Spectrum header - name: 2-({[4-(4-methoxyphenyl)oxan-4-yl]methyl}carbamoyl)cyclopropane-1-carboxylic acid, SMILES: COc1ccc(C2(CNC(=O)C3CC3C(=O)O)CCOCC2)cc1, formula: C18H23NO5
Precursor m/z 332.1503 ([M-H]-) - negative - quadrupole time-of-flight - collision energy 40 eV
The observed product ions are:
123.0322;3 [C6H5NO2-]
145.0651;14 [C10H9O-]
146.0724;8 [C10H10O-]
161.0967;4 [C11H13O-]
175.0760;4 [C11H11O2-]
176.0840;100 [C11H12O2-]
